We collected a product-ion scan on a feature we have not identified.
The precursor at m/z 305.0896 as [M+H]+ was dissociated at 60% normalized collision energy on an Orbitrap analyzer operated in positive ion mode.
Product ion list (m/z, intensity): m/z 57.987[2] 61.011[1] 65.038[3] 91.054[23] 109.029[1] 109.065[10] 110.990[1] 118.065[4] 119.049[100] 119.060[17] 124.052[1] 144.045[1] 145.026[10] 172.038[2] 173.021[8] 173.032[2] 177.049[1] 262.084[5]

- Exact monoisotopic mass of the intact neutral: 304.0823
- Any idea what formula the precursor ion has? C16H12F3N2O+
- Chemical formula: C16H11F3N2O
- SMILES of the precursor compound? Cc1ccc(-c2nnc(-c3ccc(C(F)(F)F)cc3)o2)cc1
